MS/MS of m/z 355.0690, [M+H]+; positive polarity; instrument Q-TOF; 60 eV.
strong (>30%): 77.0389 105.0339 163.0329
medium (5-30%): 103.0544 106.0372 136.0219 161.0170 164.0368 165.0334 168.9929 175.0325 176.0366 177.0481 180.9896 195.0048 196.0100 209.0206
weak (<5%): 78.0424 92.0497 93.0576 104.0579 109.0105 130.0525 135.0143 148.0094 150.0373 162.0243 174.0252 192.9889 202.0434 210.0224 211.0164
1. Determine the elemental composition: C17H14N4OS2
2. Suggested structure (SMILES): Cc1sc2ncnc(SCc3nnc(-c4ccccc4)o3)c2c1C
